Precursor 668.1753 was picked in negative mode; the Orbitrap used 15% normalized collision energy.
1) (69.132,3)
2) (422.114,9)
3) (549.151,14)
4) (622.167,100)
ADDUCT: [M+HCOO]-
FORMULA: C29H27F2N7O5S
PRECURSOR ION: C30H28F2N7O7S-
RDBE: 19
CLASS: N-phenylureas
GROUPS: methoxy; tertiary amine; urea; benzene ring; thiophene; pyrimidine; aryl fluoride
NAME: Relugolix
SMILES: CONC(=O)Nc1ccc(-c2sc3c(c2CN(C)C)c(=O)n(-c2ccc(OC)nn2)c(=O)n3Cc2c(F)cccc2F)cc1
